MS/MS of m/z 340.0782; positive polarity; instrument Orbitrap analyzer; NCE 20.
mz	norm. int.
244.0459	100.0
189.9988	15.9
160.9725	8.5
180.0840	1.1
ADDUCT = [M+H]+
FORMULA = C14H17N3O3S2
FRAGMENTS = 244.0459 C10H14NO2S2+, 189.9988 C6H8NO2S2+, 160.9725 C5H5O2S2+
SMILES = Cc1ccc(S(=O)(=O)N2CCCC(Oc3ncccn3)C2)s1
